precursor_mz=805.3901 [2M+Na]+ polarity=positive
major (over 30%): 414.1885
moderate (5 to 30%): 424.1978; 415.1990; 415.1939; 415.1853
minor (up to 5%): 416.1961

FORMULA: C22H25N5O2
INSTRUMENT: Bruker timsTOF Pro 2
COLLISION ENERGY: 60 eV
CCS: 287.7
